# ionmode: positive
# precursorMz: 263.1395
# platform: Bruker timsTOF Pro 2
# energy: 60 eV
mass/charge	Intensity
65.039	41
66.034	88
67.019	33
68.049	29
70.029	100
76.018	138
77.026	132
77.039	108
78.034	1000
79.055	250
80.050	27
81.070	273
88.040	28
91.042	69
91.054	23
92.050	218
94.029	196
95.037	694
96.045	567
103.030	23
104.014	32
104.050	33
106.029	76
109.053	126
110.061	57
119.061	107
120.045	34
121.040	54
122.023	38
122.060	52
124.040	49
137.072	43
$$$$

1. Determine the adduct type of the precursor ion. [M+H]+
2. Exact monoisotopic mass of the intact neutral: 262.1317
3. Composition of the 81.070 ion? C6H9+
4. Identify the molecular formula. C14H18N2O3
5. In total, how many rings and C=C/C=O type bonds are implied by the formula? 7
6. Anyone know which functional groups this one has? amide, pyridine, morpholine
7. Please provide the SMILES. O=C(c1cc[nH]c(=O)c1)N1CCOC2CCCCC21
